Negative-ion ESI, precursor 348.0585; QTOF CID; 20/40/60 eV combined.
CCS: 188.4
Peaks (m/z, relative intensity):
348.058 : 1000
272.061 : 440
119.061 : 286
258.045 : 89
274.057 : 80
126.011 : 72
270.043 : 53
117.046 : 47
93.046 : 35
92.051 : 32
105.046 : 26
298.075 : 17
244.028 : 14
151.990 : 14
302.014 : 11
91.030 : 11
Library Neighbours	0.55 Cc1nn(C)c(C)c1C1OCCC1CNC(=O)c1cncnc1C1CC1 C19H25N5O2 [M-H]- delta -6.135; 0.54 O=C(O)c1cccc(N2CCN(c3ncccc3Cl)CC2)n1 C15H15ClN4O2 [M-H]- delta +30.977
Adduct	[M-H]-
Neutral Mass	349.0652
Formula	C16H16ClN3O2S
Fragments	272.061 C14H11ClN3O-; 270.043 C14H9ClN3O-; 258.045 C13H9ClN3O-; 126.011 C6H5ClN-; 119.061 C7H7N2-; 117.046 C7H5N2-; 93.046 C5H5N2-; 92.051 C6H6N-
Groups	amide, benzene ring, pyridine, aryl chloride
Name	N-(3-chlorophenyl)-6-(1-oxo-1lambda4-thiomorpholin-4-yl)pyridine-3-carboxamide
Smiles	O=C(Nc1cccc(Cl)c1)c1ccc(N2CCS(=O)CC2)nc1
